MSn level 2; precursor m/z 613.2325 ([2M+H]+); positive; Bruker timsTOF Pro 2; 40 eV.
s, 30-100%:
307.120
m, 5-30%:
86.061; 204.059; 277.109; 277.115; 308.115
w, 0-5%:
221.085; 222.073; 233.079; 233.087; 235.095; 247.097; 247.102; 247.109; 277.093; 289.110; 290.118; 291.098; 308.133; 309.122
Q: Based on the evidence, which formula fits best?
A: C14H15FN4O3
Q: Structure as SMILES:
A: O1COCC1CNC(=O)c1nc(C)n(-c2ccc(F)cc2)n1
